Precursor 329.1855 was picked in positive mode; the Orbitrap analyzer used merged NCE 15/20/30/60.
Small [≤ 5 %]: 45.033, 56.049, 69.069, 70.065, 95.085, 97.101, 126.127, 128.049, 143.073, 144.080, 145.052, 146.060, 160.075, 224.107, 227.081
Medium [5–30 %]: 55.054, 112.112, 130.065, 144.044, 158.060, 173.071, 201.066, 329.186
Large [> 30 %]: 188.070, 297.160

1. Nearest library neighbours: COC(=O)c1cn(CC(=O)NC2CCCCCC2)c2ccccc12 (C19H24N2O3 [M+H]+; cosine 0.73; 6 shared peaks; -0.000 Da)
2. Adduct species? [M+H]+
3. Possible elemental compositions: C9H22F2N8O3 (-0.2 ppm), C19H24N2O3 (-1.4 ppm), C12H30ClN4O2P (-3.9 ppm); 19 CHNOPSFCl formulas within 5 ppm
4. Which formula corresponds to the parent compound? C19H24N2O3
5. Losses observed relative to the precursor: CH4O (methanol) to 297.160
6. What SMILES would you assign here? COC(=O)c1cn(CC(=O)N2C(C)CCCC2C)c2ccccc12
